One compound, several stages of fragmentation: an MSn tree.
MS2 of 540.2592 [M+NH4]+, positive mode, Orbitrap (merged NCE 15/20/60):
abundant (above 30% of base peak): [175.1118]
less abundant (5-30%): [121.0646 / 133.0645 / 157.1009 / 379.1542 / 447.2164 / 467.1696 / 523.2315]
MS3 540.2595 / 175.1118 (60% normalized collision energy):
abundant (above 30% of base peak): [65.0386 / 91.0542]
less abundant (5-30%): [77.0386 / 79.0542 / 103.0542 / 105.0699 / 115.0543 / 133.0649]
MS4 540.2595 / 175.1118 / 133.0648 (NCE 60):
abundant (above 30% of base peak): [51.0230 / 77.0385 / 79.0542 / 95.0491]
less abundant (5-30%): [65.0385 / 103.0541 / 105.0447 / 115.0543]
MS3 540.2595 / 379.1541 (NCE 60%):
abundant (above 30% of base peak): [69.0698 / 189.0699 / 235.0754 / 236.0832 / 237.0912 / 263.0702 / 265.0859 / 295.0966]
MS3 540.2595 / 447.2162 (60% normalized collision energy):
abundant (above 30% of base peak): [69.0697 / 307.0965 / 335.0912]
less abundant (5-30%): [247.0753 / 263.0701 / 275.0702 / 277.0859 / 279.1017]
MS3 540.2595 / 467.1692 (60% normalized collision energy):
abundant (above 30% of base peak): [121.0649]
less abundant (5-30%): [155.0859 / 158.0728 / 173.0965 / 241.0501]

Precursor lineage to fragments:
C30H38NO8+, minus C18H23NO7 gives C12H15O+, minus C3H6 gives C9H9O+
C30H38NO8+, minus C7H15NO3 gives C23H23O5+
C30H38NO8+, minus C2H7NO3 gives C28H31O5+
C30H38NO8+, minus C4H11N gives C26H27O8+
1. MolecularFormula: C30H34O8
2. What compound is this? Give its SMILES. COC(=O)C1(Cc2ccc(O)c(CC=C(C)C)c2)OC(=O)C(OC)=C1c1cc(O)c(O)c(CC=C(C)C)c1
